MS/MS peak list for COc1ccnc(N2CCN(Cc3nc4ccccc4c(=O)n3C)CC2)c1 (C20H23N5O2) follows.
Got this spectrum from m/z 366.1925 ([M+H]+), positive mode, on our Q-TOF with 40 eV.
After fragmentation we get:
S (>30%): 151.0870 177.1027 | M (5-30%): 82.0657 125.0712 149.0713 206.1294 | W (<5%): 108.0449 175.0868
Collision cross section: 188.8
